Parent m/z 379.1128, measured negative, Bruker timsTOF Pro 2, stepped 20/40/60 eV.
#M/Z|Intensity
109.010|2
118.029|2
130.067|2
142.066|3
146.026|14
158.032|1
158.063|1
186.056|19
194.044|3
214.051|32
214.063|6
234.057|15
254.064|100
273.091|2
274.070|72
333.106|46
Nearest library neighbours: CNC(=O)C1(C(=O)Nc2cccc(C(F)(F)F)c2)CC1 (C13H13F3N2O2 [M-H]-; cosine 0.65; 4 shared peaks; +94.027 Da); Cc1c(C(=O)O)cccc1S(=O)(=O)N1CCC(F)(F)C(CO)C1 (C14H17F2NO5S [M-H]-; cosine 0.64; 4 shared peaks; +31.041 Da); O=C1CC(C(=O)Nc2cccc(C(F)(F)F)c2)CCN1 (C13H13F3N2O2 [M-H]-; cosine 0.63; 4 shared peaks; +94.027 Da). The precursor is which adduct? [M+HCOO]-. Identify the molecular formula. C14H17F3N2O4. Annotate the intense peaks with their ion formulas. 333.106 C14H16F3N2O4-; 274.070 C12H11F3NO3-; 254.064 C12H10F2NO3-. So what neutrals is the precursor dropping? CH2O2 (formic acid from the adduct) to 333.106. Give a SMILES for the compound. Cc1cc(C(=O)N2CCCC(O)(CC(N)=O)C2)c(C(F)(F)F)o1. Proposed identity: 2-{3-hydroxy-1-[5-methyl-2-(trifluoromethyl)furan-3-carbonyl]piperidin-3-yl}acetamide.
